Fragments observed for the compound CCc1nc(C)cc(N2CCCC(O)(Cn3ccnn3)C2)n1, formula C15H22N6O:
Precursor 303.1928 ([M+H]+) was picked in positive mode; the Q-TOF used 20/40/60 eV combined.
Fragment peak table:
mass  rel_int  ion
94.066  3  C6H8N+
121.076  22  C7H9N2+
122.084  24  C7H10N2+
138.102  5  C7H12N3+
149.107  3  C9H13N2+
150.103  70  C8H12N3+
162.104  4  C9H12N3+
164.119  18  C9H14N3+
165.126  47
176.119  8  C10H14N3+
178.134  6  C10H16N3+
192.150  7  C11H18N3+
216.149  16  C13H18N3+
218.166  53  C13H20N3+
220.147  10
234.160  12  C13H20N3O+
235.168  10  C11H19N6+
275.187  12
303.193  100  C15H23N6O+
CCS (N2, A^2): 169.0
